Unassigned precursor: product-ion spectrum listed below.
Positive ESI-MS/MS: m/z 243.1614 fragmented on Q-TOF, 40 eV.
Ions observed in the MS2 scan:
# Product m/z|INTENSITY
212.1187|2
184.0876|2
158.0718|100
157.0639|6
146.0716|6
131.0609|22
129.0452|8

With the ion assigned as [M+H]+, the free molecule has mass 243.1614 - 1.0073 = 242.1541.
The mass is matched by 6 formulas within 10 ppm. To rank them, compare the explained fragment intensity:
C14H18N4 +4.0 ppm, 100%
C11H19FN4O -0.7 ppm, 0%
C13H23ClN2 -3.5 ppm, 0%
C13H22O4 +9.6 ppm, 0%
C11H22N4S -9.9 ppm, 0%
Note: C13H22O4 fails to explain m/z 131.0609, but C14H18N4 accounts for it as C8H7N2+.
On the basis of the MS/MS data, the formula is C14H18N4 (+4.0 ppm; 8 rings and double bonds).
Breaking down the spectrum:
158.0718 C9H8N3+, loss of C5H11N
157.0639 C9H7N3+, loss of C5H12N
146.0716 C8H8N3+, loss of C6H11N
131.0609 C8H7N2+, loss of C6H12N2
129.0452 C8H5N2+, loss of C6H14N2
Annotated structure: N-methyl-1-(quinazolin-4-yl)piperidin-4-amine (C14H18N4), CNC1CCN(c2ncnc3ccccc23)CC1
